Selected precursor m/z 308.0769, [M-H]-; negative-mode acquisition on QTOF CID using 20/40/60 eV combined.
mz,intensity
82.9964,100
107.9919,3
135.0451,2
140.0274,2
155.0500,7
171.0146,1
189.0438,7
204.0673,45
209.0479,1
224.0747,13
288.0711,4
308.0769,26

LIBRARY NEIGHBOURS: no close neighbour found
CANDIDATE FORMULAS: C15H16FNO3S (+2.2 ppm), C10H11F4N5O2 (-2.3 ppm), C9H16ClF4N3O2 (-8.2 ppm), C10H14F3N5OS (-9.5 ppm); 49 CHNOPSFCl formulas within 10 ppm
FORMULA: C15H16FNO3S
SMILES: COc1cc(F)c(C(C)NC(=O)c2cccs2)cc1OC
NAME: N-[1-(2-fluoro-4,5-dimethoxyphenyl)ethyl]thiophene-2-carboxamide
